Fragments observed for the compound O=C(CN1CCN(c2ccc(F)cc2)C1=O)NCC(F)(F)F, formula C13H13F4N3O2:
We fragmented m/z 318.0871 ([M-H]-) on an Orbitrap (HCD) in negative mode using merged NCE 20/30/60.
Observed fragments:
mz,intensity,formula
318.087,100,C13H12F4N3O2-
193.078,34,
207.038,29,C7H6F3N2O2-
181.022,26,
161.052,17,
68.995,17,CF3-
41.998,16,CNO-
181.059,14,
